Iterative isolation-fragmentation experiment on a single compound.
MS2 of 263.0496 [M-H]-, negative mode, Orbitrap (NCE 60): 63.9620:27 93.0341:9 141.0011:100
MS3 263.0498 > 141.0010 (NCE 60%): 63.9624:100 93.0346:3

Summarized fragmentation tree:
C12H11N2O3S- -(C6H6N2O)-> C6H5O2S-
1. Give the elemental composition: C12H12N2O3S
2. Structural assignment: c1(S(=O)(=O)Nc2ccc(OC)nc2)ccccc1
3. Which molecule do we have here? N-(6-methoxy-3-pyridinyl)benzenesulfonamide
